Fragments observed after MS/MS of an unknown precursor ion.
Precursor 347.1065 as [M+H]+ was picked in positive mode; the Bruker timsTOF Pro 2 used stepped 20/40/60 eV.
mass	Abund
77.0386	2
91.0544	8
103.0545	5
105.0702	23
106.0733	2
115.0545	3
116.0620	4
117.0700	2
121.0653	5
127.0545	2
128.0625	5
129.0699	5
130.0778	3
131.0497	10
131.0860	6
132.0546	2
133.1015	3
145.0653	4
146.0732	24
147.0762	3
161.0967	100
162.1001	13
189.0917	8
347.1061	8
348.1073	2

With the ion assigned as [M+H]+, the free molecule has mass 347.1065 - 1.0073 = 346.0992.
Candidate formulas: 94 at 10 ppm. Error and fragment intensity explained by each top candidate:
C15H12F2N6O2 +0.7 ppm, 94%
C17H18N2O4S +1.4 ppm, 98%
C14H19FN2O5S -1.9 ppm, 98%
C12H13F3N6O3 -2.6 ppm, 99%
C12H19ClN6O2S +3.9 ppm, 93%
Coverage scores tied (C17H18N2O4S, C12H13F3N6O3); formula set to C17H18N2O4S (+1.4 ppm, RDBE 10).
So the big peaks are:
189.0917 C12H13O2+, loss of C5H6N2O2S
161.0967 C11H13O+, loss of C6H6N2O3S
146.0732 C10H10O+, loss of C7H9N2O3S
131.0860 C10H11+, loss of C7H8N2O4S
131.0497 C9H7O+, loss of C8H12N2O3S
129.0699 C10H9+, loss of C7H10N2O4S
121.0653 C8H9O+, loss of C9H10N2O3S
105.0702 C8H9+, loss of C9H10N2O4S
91.0544 C7H7+, loss of C10H12N2O4S
Substructure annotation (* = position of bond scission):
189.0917 *C(=O)C1(c2ccc(C)c(OC)c2)CC1
161.0967 *C1(c2ccc(C)c(OC)c2)CC1
131.0860 *c1cc(C2(*)CC2)ccc1C
129.0699 *c1cc(C2(*)CC2)ccc1C
Confirmed: COc1cc(C2(C(=O)NCc3nc(C(=O)O)cs3)CC2)ccc1C (C17H18N2O4S).
